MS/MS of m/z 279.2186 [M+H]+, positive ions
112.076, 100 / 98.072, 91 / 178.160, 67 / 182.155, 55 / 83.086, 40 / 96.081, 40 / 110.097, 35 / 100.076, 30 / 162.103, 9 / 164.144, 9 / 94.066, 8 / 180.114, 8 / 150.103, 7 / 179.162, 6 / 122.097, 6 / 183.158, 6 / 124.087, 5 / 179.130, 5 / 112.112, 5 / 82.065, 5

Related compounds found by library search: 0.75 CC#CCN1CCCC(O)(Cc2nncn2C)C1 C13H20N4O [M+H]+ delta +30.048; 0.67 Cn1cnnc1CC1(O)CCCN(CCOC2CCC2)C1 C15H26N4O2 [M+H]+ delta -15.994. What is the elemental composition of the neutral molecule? C15H26N4O. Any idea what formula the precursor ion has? C15H27N4O+. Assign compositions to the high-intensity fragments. 178.160 C12H20N+; 112.076 C6H10NO+; 98.072 C4H8N3+. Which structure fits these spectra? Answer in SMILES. CCC=CCCN1CCCC(O)(Cc2nncn2C)C1. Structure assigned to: 1-(hex-3-en-1-yl)-3-[(4-methyl-4H-1,2,4-triazol-3-yl)methyl]piperidin-3-ol. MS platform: Bruker timsTOF Pro 2. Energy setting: 40 eV. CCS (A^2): 167.0.
